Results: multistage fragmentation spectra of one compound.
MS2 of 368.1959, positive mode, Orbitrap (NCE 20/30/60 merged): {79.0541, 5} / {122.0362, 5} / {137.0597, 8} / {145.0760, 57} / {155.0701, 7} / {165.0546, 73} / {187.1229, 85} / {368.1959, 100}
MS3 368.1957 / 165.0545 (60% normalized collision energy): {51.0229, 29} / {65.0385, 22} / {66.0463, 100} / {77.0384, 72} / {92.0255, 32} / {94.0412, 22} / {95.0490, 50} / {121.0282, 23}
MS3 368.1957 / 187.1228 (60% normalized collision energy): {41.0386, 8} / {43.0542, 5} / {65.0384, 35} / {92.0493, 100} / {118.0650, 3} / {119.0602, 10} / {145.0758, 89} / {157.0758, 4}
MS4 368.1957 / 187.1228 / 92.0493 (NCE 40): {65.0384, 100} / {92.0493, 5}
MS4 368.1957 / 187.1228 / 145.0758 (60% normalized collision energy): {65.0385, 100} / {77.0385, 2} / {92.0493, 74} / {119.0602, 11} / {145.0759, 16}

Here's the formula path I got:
C21H26N3O3+, minus C12H17N3 gives C9H9O3+
C21H26N3O3+, minus C9H11NO3 gives C12H15N2+, minus C3H6 gives C9H9N2+
Precursor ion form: [M+H]+. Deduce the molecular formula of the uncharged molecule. C21H25N3O3. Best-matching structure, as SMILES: O=C(NC(C)c1nc2ccccc2n1CCC)c1ccc(OC)c(OC)c1.
